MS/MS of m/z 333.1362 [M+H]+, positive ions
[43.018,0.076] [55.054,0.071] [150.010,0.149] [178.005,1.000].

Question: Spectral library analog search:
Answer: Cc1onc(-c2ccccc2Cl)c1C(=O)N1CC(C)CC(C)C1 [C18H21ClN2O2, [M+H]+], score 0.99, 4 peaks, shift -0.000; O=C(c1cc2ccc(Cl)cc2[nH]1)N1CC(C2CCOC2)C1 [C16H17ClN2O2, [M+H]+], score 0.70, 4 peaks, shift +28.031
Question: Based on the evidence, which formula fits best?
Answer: C18H21ClN2O2
Question: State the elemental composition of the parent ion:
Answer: C18H22ClN2O2+
Question: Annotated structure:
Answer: Cc1onc(-c2ccccc2Cl)c1C(=O)N1C(C)CCCC1C
Question: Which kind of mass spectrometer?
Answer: Orbitrap ID-X
Question: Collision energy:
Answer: 60% (normalized)
